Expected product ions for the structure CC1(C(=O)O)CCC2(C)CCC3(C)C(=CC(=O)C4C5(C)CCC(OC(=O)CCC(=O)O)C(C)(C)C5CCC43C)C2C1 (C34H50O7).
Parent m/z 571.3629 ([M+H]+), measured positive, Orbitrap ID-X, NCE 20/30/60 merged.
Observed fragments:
LESS ABUNDANT, 5-30%	81.0694 [C6H9+] 135.1164 [C10H15+] 93.0694 [C7H9+] 133.1007 [C10H13+] 105.0695 [C8H9+] 109.1007 [C8H13+] 217.1582 [C15H21O+] 173.1321 [C13H17+] 147.1164 [C11H15+] 175.1476 [C13H19+] 189.1633 [C14H21+] 159.1164 [C12H15+] 149.1319 [C11H17+] 177.1633 [C13H21+]
ABUNDANT, 30-100%	453.3360 [C30H45O3+] 95.0850 [C7H11+] 107.0851 [C8H11+] 121.1007 [C9H13+] 119.0850 [C9H11+] 149.0956 [C10H13O+]
